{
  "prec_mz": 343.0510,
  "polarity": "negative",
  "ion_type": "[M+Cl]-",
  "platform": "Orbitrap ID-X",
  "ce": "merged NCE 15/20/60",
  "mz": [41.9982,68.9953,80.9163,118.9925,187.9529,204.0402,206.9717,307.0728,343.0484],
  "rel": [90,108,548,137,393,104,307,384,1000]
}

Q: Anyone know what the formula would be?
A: C12H15F3N2O2S
Q: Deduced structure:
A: Cc1cscc1NC(=O)N1CCC(O)(C(F)(F)F)CC1
